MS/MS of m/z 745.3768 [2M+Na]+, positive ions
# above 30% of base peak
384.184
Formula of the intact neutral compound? C18H27N5OS
Which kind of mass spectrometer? Bruker timsTOF Pro 2
CE: 40 eV
Collision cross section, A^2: 273.7
